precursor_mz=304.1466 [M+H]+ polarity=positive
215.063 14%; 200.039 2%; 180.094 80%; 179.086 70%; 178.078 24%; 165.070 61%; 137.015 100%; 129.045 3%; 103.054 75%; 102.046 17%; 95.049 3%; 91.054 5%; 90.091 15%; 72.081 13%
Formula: C18H22ClNO
Class: Benzene and substituted derivatives / Diphenylmethanes
Smiles: CN(C)CCOC(C)(c1ccccc1)c1ccc(Cl)cc1
Name: Chlorphenoxamine
Instrument: Orbitrap ID-X
Collision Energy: 60% (normalized)
